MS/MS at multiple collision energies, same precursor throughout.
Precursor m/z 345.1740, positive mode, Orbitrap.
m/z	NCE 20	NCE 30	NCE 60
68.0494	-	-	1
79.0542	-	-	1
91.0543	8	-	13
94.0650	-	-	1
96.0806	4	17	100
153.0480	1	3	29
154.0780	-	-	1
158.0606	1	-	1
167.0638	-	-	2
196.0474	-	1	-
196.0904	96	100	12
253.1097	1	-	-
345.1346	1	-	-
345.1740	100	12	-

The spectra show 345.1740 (C18H25N4OS+) as the strongest signal at low energy, with 96.0806 (C6H10N+) taking its place at high energy.
ADDUCT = [M+H]+
FRAGMENTS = 196.0904 C9H14N3S+; 153.0480 C7H9N2S+; 96.0806 C6H10N+; 91.0543 C7H7+
FORMULA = C18H24N4OS
SMILES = Cc1nnc(C2CCN(CC(=O)Nc3ccc(C)c(C)c3)CC2)s1
